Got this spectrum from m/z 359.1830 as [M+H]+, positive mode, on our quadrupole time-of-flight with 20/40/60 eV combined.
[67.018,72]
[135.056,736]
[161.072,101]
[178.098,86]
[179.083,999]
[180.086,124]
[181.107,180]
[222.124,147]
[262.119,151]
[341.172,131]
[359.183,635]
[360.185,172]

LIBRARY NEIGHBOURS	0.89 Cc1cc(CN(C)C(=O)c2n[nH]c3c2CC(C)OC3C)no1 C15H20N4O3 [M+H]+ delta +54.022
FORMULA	C17H22N6O3
FRAGMENTS	341.172 C17H21N6O2+; 262.119 C13H16N3O3+; 222.124 C11H16N3O2+; 181.107 C8H13N4O+; 179.083 C9H11N2O2+; 178.098 C9H12N3O+; 161.072 C9H9N2O+; 135.056 C7H7N2O+
NEUTRAL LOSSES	H2O (water) to 341.172
GROUPS	amide; lactam; piperazine; pyrazole
SMILES	CC1Cc2c(C(=O)N3CCN(c4cnn(C)c4)C(=O)C3)n[nH]c2C(C)O1
